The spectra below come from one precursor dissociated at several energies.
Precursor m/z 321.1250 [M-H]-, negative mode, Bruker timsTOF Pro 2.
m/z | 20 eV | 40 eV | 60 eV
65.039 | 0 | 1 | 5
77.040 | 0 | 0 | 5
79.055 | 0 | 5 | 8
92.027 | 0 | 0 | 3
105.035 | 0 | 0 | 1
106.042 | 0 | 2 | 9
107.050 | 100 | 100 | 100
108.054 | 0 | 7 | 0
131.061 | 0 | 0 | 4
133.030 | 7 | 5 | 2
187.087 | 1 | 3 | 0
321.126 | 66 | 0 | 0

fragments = 107.050 C7H7O-
formula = C19H18N2O3
smiles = Cc1coc(-c2ccc(C)c(NC(=O)Cc3cccc(O)c3)c2)n1
